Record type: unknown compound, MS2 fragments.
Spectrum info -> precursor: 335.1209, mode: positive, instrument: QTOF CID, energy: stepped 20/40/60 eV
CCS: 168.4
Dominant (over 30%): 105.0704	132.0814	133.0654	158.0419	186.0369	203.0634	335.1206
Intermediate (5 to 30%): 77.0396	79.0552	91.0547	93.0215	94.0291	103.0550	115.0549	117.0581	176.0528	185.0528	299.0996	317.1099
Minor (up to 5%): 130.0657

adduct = [M+H]+
neutral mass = 334.1129
precursor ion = C17H17F2N2O3+
fragments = 317.1099 C17H15F2N2O2+; 203.0634 C8H9F2N2O2+; 186.0369 C8H6F2NO2+; 185.0528 C8H7F2N2O+; 158.0419 C7H6F2NO+; 105.0704 C8H9+; 94.0291 C5H4NO+; 91.0547 C7H7+
neutral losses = H2O (water) to 317.1099
formula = C17H16F2N2O3
rdbe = 10
groups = amide, benzene ring, pyridine
smiles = O=C(NC1(c2ccccc2)COC1)c1cccc(OCC(F)F)n1
